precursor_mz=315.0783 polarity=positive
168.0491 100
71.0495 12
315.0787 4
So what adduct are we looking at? [M+H]+. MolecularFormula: C14H13F3N2OS. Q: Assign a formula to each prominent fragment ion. 168.0491 C8H10NOS+, 71.0495 C4H7O+. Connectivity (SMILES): Fc1cc(F)c(NCc2csc(C3CCCO3)n2)cc1F. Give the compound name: 2,4,5-trifluoro-N-{[2-(oxolan-2-yl)-1,3-thiazol-4-yl]methyl}aniline. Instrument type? Bruker timsTOF Pro 2. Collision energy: stepped 20/40/60 eV. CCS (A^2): 165.7.
